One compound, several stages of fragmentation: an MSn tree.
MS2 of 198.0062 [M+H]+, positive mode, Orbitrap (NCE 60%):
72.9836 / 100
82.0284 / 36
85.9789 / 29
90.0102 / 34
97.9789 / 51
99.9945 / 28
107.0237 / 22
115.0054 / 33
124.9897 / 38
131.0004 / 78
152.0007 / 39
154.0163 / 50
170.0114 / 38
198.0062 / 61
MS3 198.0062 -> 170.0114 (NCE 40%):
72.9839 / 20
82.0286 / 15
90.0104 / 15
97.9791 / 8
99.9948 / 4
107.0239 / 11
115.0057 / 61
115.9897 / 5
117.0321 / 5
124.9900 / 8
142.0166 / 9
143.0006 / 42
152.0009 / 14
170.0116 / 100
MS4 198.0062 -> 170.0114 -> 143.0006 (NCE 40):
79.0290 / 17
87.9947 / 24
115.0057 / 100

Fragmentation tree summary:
C7H5ClN3O2+ -(CO)-> C6H5ClN3O+ -(CHN)-> C5H4ClN2O+
FORMULA: C7H4ClN3O2
SMILES: n1cc(Cl)cn2cc(C(=O)O)nc12
